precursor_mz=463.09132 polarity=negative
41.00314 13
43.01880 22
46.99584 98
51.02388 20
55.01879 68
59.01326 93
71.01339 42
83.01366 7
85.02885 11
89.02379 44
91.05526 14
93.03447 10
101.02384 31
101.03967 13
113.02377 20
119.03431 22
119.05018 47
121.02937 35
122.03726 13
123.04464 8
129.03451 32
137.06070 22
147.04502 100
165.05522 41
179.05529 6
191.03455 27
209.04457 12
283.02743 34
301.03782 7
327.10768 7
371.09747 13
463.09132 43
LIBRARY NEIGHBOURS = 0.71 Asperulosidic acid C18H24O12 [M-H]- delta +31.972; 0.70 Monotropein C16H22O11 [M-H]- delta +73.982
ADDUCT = [M-H]-
FORMULA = C18H24O12S
PRECURSOR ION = C18H23O12S-
FRAGMENTS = 165.05522 C9H9O3-; 147.04502 C9H7O2-; 119.05018 C8H7O-; 89.02379 C3H5O3-; 71.01339 C3H3O2-; 59.01326 C2H3O2-; 55.01879 C3H3O-; 46.99584 CH3S-
CLASS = Lipids and lipid-like molecules / Prenol lipids
SMILES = CSC(=O)OCC1=CC(O)C2C(C(=O)O)=COC(OC3OC(CO)C(O)C(O)C3O)C12
NAME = paederosidic acid
INSTRUMENT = Orbitrap ID-X, MSn scans merged into one pseudo-MS2
COLLISION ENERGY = NCE 20/30/40/60 merged
